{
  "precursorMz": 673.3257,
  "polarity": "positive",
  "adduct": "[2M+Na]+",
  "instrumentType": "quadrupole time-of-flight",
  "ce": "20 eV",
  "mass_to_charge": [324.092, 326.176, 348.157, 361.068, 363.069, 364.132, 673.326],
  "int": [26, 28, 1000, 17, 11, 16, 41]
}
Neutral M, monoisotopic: 325.1678
Give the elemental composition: C20H23NO3
Q: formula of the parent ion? C40H46N2NaO6+
